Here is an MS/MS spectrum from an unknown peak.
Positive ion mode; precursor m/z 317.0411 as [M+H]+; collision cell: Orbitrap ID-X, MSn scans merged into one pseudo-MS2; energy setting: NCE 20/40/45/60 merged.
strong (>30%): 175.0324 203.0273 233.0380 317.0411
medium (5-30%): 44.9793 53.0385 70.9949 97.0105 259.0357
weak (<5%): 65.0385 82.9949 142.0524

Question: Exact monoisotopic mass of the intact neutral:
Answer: 316.0340
Question: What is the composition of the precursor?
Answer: C15H13N2O2S2+
Question: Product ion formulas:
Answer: 259.0357 C13H11N2S2+; 233.0380 C11H9N2O2S+; 203.0273 C10H7N2OS+; 175.0324 C9H7N2S+; 97.0105 C5H5S+; 82.9949 C4H3S+; 65.0385 C5H5+
Question: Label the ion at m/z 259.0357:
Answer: C13H11N2S2+
Question: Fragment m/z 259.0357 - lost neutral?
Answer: C2H2O2
Question: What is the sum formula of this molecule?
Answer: C15H12N2O2S2
Question: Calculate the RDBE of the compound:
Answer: 11
Question: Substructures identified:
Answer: aniline nitrogen; benzene ring; thiophene; thiazole
Question: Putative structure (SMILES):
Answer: c1cc(Cc2csc(Nc3ccc4c(c3)OCO4)n2)cs1
